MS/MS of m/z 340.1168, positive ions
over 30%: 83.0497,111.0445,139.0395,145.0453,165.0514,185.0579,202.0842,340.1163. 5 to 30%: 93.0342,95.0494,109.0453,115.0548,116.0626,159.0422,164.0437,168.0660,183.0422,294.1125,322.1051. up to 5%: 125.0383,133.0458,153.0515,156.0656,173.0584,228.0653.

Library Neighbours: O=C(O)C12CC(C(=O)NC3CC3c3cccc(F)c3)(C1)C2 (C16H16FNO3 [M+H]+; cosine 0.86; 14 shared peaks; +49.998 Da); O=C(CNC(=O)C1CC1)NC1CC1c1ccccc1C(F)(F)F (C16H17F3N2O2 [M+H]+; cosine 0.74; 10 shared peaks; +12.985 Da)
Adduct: [M+H]+
Neutral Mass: 339.1082
Candidate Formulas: C14H18ClN5O3 (-0.9 ppm), C8H21F3N5O2PS (-3.1 ppm), C17H16F3NO3 (+3.8 ppm), C14H20F3NO3S (-6.1 ppm), C8H20ClF2N5O5 (-7.6 ppm); 67 CHNOPSFCl formulas within 10 ppm
Formula: C17H16F3NO3
Fragments: 202.0842 C10H11F3N+; 185.0579 C10H8F3+; 165.0514 C10H7F2+; 111.0445 C6H7O2+; 83.0497 C5H7O+
Rdbe: 9
Smiles: O=C(O)C12CC(C(=O)NC3CC3c3ccc(C(F)(F)F)cc3)(C1)C2
Instrument: Bruker timsTOF Pro 2
Collision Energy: stepped 20/40/60 eV
